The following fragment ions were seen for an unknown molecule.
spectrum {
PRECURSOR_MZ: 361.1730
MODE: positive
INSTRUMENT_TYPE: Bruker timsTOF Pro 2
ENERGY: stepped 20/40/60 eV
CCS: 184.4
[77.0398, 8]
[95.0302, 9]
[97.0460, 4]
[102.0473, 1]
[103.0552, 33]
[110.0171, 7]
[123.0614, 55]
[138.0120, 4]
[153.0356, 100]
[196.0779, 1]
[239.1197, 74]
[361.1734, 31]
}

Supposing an [M+H]+ ion, M works out to 361.1730 - 1.0073 = 360.1657 Da.
Tolerance 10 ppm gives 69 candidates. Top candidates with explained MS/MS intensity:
C13H22F2N8S +0.3 ppm, 100%
C21H26FO2P +0.8 ppm, 100%
C17H23F3N2O3 -1.0 ppm, 100%
C20H22F2N2O2 +2.2 ppm, 100%
Fragment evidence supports C20H22F2N2O2 and C13H22F2N8S equally; accepted formula C20H22F2N2O2 at +2.2 ppm with RDBE 10.
Main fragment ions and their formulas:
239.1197 C12H16FN2O2+, loss of C8H7F
153.0356 C8H6FO2+, loss of C12H17FN2
138.0120 C7H3FO2+, loss of C13H20FN2
Which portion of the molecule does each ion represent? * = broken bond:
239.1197 *N1CCN(C(=O)c2cc(F)ccc2OC)CC1
153.0356 *C(=O)c1cc(F)ccc1OC
138.0120 *Oc1ccc(F)cc1C(*)=O
Here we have 1-(5-fluoro-2-methoxybenzoyl)-4-[1-(3-fluorophenyl)ethyl]piperazine, C20H22F2N2O2, whose SMILES is C(C)(c1cccc(F)c1)N1CCN(C(=O)c2cc(F)ccc2OC)CC1.
Can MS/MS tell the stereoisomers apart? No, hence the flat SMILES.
